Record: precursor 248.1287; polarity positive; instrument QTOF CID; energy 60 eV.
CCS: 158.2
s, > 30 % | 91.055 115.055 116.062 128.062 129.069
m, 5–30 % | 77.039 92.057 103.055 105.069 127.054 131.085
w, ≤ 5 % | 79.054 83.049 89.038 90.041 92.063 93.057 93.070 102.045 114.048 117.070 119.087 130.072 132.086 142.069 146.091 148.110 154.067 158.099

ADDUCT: [M+H]+
NEUTRAL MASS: 247.1208
PRECURSOR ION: C14H18NO3+
FRAGMENTS: 128.062 C10H8+, 127.054 C10H7+, 115.055 C9H7+, 103.055 C8H7+, 91.055 C7H7+
DIAGNOSTIC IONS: 91.055 = benzyl/tropylium, 77.039 = phenyl
FORMULA: C14H17NO3
RDBE: 7
GROUPS: carboxylic acid, lactam, benzene ring
SMILES: c1ccc(C)cc1C1C(C(=O)O)CC(=O)N1CC
